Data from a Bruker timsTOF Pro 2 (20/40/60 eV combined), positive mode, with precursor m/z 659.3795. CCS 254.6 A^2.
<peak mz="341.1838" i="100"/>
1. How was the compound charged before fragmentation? [2M+Na]+
2. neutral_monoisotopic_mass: 318.1943
3. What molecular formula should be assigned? C18H26N2O3
4. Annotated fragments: 341.1838 C18H26N2NaO3+
